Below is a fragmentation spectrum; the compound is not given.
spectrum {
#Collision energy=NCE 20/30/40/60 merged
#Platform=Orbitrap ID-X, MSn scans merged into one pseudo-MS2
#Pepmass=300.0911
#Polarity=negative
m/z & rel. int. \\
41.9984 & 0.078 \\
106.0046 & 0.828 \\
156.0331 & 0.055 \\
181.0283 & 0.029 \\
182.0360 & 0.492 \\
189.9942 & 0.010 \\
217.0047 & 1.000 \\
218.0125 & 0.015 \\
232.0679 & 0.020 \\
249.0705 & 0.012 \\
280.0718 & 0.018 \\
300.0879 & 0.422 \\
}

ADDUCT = [M-H]-
NEUTRAL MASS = 301.0982
PRECURSOR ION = C16H15ClN3O-
FRAGMENTS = 217.0047 C10H4ClN3O-, 182.0360 C10H4N3O-, 106.0046 C4N3O-
FORMULA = C16H16ClN3O
RDBE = 10
GROUPS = nitrile, benzene ring, aryl chloride
SMILES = N#Cc1nc(-c2ccccc2Cl)oc1NC1CCCCC1
